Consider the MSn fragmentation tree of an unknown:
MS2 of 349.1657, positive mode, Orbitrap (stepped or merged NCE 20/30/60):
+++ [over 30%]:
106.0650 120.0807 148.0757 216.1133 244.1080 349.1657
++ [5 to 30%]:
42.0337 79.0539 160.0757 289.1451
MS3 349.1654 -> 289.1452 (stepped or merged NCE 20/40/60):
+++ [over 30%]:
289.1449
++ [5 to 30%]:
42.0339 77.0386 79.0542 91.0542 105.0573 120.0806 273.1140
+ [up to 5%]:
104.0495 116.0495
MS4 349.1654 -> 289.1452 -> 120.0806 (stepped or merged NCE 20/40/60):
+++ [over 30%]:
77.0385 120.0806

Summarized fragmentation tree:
C20H21N4O2+ -(C2H4O2)-> C18H17N4+ -(C10H7N3)-> C8H10N+
Q: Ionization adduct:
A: [M+H]+
Q: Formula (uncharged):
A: C20H20N4O2
Q: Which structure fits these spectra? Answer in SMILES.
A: CN(C)c1cccc(-c2nc(C3CC(=O)N(c4ccccc4)C3)no2)c1
